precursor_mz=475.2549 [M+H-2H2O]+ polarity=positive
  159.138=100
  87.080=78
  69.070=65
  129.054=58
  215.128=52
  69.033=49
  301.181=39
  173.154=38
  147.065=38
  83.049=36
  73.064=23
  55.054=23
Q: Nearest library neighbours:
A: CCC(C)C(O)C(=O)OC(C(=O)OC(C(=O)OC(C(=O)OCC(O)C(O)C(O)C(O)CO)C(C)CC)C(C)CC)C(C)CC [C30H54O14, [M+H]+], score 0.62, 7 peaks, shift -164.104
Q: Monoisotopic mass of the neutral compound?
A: 510.2676
Q: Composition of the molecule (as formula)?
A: C23H42O12
Q: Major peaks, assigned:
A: 159.138 C9H19O2+, 87.080 C5H11O+, 69.070 C5H9+
Q: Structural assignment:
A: CCC(C)C(O)C(=O)OC(C(=O)OC(C(=O)OCC(O)C(O)C(O)C(O)CO)C(C)CC)C(C)C
Q: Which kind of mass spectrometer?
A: Orbitrap ID-X
Q: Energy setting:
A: merged NCE 20/30/60
